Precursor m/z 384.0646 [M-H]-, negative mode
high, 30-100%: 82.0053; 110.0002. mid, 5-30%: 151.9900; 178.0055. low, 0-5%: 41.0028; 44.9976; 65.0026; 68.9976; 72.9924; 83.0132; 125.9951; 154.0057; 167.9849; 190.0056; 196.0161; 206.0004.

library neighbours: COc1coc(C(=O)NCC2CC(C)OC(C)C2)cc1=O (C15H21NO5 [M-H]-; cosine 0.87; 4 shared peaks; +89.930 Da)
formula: C20H16ClNO5
smiles: O(C)c1ccc(Cl)cc1NC(=O)c1cc(=O)c(OCc2ccccc2)co1
name: 5-(benzyloxy)-N-(5-chloro-2-methoxyphenyl)-4-oxo-4H-pyran-2-carboxamide
instrument: Orbitrap ID-X
collision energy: NCE 60%
